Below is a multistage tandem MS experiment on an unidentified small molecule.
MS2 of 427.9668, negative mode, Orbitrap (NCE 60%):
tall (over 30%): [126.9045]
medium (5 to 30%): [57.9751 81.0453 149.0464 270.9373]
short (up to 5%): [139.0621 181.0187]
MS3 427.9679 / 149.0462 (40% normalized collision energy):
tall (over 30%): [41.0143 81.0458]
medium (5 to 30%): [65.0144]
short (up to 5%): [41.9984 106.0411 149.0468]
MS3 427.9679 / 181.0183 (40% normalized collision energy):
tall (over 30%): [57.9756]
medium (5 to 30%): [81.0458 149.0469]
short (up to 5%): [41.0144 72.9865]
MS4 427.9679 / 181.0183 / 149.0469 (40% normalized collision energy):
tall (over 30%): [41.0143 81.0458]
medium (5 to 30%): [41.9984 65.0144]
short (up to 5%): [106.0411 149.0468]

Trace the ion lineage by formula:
C13H11IN5O2S-, minus C7H6INO gives C6H5N4OS-, minus S gives C6H5N4O-
{"adduct": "[M-H]-", "formula": "C13H12IN5O2S", "smiles": "Cc1cc(C(=O)NNC(=S)NC(=O)c2ccccc2I)n[nH]1"}
